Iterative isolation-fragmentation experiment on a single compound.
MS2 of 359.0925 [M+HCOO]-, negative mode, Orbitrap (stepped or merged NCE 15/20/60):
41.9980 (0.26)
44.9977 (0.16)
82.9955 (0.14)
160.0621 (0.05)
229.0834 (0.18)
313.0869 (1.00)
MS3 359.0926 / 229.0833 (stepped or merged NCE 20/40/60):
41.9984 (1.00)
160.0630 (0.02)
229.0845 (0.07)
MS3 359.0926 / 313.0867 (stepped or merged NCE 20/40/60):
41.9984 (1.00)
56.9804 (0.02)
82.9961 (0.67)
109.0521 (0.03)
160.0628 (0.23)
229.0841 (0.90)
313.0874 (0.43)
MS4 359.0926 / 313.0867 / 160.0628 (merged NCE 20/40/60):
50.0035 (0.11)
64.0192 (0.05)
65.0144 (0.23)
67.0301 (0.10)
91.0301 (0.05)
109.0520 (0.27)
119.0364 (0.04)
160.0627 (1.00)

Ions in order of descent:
C15H15N6O3S-, minus C5H6O2S gives C10H9N6O-
C15H15N6O3S-, minus CH2O2 gives C14H13N6OS-, minus C7H7NOS gives C7H6N5-
Determine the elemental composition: C14H14N6OS. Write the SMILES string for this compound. O=C(NCCNc1ccc(-n2cccn2)nn1)c1cccs1.
